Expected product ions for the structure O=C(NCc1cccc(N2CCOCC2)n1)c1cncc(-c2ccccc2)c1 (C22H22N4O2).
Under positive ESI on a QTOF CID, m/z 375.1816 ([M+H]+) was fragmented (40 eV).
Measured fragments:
106.066 10 / 120.068 5 / 127.055 10 / 133.076 16 / 134.060 4 / 134.084 8 / 147.092 8 / 149.071 4 / 154.066 100 / 177.103 92 / 182.060 82 / 375.182 14
